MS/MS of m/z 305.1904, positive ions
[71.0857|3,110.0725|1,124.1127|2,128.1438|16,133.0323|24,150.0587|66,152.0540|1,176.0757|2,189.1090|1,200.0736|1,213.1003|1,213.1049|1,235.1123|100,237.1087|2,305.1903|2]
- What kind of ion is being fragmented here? [M+H]+
- Monoisotopic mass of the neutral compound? 304.1821
- Molecular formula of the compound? C14H28N2O3S
- Give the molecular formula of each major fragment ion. 235.1123 C9H19N2O3S+, 150.0587 C5H12NO2S+, 133.0323 C5H9O2S+, 128.1438 C8H18N+
- Functional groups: amide; sulfone; tertiary amine
- SMILES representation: CCN(CC(=O)NCC1CCS(=O)(=O)C1)C(C)C(C)C
- Which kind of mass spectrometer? Bruker timsTOF Pro 2
- Collision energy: 40 eV
- Collision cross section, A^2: 171.4
